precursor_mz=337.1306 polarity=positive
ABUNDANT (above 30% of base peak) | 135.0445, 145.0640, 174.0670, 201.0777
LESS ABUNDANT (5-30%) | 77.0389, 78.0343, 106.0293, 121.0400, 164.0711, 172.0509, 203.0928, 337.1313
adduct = [M+H]+
candidate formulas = C12H21ClF4N2O2 (+1.7 ppm), C8H23ClFN6O3P (-2.6 ppm), C18H16N4O3 (+3.2 ppm), C11H21FN6OS2 (+9.2 ppm); 65 CHNOPSFCl formulas within 10 ppm
formula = C18H16N4O3
precursor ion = C18H17N4O3+
fragments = 201.0777 C10H9N4O+, 174.0670 C9H8N3O+, 135.0445 C8H7O2+
groups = amide; benzene ring; pyridine; pyrazole
name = N-[(1,3-dioxaindan-5-yl)methyl]-N-methyl-6-(1H-pyrazol-1-yl)pyridine-3-carboxamide
smiles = c1ccnn1-c1ccc(C(=O)N(C)Cc2ccc3c(c2)OCO3)cn1
instrument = Bruker timsTOF Pro 2
collision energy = 40 eV
ccs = 179.1
